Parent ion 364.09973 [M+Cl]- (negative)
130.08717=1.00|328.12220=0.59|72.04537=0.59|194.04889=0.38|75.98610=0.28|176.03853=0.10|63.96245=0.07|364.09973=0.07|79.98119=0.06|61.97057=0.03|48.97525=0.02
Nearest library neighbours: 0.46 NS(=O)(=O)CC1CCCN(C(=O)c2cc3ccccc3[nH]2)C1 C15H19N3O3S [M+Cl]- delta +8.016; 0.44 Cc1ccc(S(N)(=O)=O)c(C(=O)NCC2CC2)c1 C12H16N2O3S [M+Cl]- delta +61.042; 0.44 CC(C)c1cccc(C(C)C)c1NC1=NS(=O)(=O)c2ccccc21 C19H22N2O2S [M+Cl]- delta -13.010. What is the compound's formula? C15H23NO5S. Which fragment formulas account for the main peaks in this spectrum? 328.12220 C15H22NO5S-; 194.04889 C6H12NO4S-; 130.08717 C6H12NO2-; 75.98610 CH2NOS-; 72.04537 C3H6NO-. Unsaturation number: 5. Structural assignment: COc1ccc(CCS(=O)(=O)NCC2(O)CCOCC2)cc1. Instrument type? Orbitrap ID-X, MSn scans merged into one pseudo-MS2. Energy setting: stepped or merged NCE 15/20/40/60.
